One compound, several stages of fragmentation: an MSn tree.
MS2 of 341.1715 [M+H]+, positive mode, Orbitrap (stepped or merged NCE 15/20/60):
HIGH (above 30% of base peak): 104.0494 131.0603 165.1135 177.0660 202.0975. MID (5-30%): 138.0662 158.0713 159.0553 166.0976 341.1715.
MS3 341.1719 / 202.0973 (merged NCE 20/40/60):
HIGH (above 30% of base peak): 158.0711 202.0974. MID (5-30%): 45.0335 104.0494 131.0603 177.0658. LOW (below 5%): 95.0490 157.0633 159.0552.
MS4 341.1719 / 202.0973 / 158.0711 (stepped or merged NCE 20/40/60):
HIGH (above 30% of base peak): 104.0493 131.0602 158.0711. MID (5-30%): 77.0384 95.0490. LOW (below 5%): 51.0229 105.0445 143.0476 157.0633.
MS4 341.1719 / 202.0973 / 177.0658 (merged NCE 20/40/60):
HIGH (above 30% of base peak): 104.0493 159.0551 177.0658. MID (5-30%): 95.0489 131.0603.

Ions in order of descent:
C17H21N6O2+, minus C6H9N3O gives C11H12N3O+, minus C2H4O gives C9H8N3+
{"formula": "C17H20N6O2", "smiles": "CCN(CCNC(=O)c1ccn[nH]1)C(=O)c1cc(C)cc2cn[nH]c12"}
